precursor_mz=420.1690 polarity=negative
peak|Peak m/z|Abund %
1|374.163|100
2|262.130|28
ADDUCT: [M+HCOO]-
CANDIDATE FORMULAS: C12H30ClN5O4S (+0.3 ppm), C18H22FN5O3 (+0.3 ppm), C16H24F3N5S (+0.9 ppm), C13H22F5N5O2 (+3.8 ppm), C17H27ClFN3O3 (-4.5 ppm); 35 CHNOPSFCl formulas within 5 ppm
FORMULA: C18H22FN5O3
SMILES: CC(C)(C)n1ncc2c(=O)[nH]c(NCC(O)COc3ccc(F)cc3)nc21
INSTRUMENT: Orbitrap ID-X
COLLISION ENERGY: 15% (normalized)
